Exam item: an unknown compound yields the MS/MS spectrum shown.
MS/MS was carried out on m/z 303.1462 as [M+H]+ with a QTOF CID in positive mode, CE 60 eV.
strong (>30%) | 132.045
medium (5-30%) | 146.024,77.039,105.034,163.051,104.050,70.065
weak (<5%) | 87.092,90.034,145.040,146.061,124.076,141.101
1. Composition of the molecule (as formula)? C15H18N4O3
2. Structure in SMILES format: c1cccc2c(=O)[nH]c(=O)n(CCC(=O)N3CCC(N)C3)c12
